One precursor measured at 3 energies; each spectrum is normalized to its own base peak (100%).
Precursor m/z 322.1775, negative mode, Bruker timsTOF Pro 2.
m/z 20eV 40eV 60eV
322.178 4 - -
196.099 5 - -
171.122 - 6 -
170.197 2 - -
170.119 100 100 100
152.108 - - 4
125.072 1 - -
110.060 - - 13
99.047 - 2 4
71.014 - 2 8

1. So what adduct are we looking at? [M-H]-
2. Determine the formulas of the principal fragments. 170.119 C9H16NO2-, 110.060 C6H8NO-
3. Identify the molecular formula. C16H25N3O4
4. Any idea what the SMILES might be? CC(C)c1cc(NC(=O)NC(C)C2CC(C(=O)O)C2(C)C)no1
